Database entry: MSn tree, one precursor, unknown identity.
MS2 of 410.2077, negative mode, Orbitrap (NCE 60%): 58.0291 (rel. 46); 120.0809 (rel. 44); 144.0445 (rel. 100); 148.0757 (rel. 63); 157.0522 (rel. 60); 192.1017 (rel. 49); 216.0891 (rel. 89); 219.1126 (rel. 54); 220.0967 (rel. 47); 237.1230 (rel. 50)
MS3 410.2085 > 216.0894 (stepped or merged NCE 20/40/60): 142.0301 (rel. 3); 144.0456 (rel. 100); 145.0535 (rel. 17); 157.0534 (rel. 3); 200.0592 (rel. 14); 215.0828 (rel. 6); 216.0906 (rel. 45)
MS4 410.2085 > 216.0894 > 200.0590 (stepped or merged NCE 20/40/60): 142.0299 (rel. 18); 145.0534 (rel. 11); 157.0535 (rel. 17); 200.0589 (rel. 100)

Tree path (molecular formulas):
C23H28N3O4- -(C11H16NO2)-> C12H12N2O2- -(CH4)-> C11H8N2O2-
ADDUCT: [M-H]-
FORMULA: C23H29N3O4
NAME: ETHYL 5-(2-{[2-(5-METHOXY-1H-INDOL-3-YL)ETHYL]CARBAMOYL}ETHYL)-2,4-DIMETHYL-1H-PYRROLE-3-CARBOXYLATE
SMILES: CCOC(=O)c1c(C)[nH]c(CCC(=O)NCCc2c[nH]c3ccc(OC)cc23)c1C
